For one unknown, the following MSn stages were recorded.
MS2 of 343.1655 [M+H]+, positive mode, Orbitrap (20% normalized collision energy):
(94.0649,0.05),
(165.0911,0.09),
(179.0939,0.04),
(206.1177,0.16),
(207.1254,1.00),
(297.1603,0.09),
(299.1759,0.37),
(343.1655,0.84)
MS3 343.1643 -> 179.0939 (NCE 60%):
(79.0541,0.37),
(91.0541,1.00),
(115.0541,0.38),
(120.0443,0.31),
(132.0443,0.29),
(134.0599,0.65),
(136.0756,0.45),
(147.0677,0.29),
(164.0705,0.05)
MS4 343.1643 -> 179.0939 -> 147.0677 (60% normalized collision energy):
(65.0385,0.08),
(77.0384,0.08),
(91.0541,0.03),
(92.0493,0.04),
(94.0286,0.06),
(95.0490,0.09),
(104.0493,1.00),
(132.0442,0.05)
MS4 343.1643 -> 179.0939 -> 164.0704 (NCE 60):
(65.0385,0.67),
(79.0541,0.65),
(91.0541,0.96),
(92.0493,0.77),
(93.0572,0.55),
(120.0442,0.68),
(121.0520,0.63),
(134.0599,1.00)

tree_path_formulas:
C19H23N2O4+ -(C9H10NO2)-> C10H13NO2+ -(CH4O)-> C9H9NO+
C19H23N2O4+ -(C9H10NO2)-> C10H13NO2+ -(CH3)-> C9H10NO2+
Formula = C19H22N2O4
Smiles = COc1cc2c(cc1OC)CCN(C(C(=O)O)c1cccnc1)CC2
